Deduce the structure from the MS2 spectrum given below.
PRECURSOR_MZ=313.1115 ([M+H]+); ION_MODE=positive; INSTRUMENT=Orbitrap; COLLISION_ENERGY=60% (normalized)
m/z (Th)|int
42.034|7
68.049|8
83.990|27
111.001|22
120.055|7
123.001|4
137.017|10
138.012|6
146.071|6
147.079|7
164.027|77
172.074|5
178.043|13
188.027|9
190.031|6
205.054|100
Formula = C16H16N4OS
Smiles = COc1ccc(Sc2nccnc2-n2nc(C)cc2C)cc1
